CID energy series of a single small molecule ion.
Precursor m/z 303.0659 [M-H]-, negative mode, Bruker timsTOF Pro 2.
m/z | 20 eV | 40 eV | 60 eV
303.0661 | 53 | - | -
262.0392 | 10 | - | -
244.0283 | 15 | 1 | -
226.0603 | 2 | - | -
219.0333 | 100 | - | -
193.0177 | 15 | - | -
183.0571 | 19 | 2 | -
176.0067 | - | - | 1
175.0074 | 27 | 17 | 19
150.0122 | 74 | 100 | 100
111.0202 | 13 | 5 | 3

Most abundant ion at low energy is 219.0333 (C11H8ClN2O-); at high energy it is 150.0122 (C8H5ClN-).
1. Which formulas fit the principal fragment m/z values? 219.0333 C11H8ClN2O-, 193.0177 C9H6ClN2O-, 183.0571 C11H7N2O-, 175.0074 C9H4ClN2-, 150.0122 C8H5ClN-
2. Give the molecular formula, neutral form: C14H13ClN4O2
3. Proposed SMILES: Cc1noc(C(C)NC(=O)c2[nH]c3ccccc3c2Cl)n1
4. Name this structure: 3-chloro-N-[1-(3-methyl-1,2,4-oxadiazol-5-yl)ethyl]-1H-indole-2-carboxamide
